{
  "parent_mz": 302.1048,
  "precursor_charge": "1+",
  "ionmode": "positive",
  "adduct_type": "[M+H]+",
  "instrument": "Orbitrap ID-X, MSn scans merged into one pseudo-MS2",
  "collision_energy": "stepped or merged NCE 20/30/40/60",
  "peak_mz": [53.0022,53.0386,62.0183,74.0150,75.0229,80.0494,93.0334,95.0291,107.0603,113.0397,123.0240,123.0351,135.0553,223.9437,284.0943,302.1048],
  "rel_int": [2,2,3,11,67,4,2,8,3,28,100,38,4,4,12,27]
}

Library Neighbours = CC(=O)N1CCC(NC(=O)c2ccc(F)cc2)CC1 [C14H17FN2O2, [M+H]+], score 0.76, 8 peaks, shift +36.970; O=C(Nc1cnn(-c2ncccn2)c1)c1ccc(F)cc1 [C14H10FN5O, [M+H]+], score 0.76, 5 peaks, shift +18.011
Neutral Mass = 301.0975
Formula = C14H12FN5O2
Groups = amide; benzene ring; pyrimidine; aryl fluoride
Smiles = Cc1nc2nc(NC(=O)c3ccccc3F)[nH]n2c(=O)c1C
